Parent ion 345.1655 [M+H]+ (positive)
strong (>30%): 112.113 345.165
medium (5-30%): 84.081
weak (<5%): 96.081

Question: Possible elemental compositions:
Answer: C11H29ClN6S2 (-0.4 ppm), C10H21N10O2P (-1.3 ppm), C12H24F3N4O2P (-2.0 ppm), C16H25FN2O3S (+3.6 ppm); 59 CHNOPSFCl formulas within 10 ppm
Question: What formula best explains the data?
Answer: C16H25FN2O3S
Question: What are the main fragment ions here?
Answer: 112.113 C7H14N+; 84.081 C5H10N+
Question: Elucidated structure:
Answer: CCN1CCC(N(C)S(=O)(=O)c2ccc(OC)c(F)c2C)CC1
Question: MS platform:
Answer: Bruker timsTOF Pro 2
Question: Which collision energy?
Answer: 20/40/60 eV combined
Question: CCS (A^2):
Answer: 175.8
